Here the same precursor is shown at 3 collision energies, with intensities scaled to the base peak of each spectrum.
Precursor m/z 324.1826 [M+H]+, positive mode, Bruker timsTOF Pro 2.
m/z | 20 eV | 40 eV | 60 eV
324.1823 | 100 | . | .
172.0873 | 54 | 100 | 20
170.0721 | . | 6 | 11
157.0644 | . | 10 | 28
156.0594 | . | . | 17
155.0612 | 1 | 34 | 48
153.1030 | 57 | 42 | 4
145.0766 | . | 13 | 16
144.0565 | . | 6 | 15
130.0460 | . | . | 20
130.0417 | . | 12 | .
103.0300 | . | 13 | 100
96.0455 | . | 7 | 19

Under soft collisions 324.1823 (C18H22N5O+) leads; under hard collisions 103.0300 (C6H3N2+) leads.
{"formula": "C18H21N5O", "smiles": "CN(C)Cc1cc(OC2CCN(c3ncccc3C#N)C2)ccn1"}
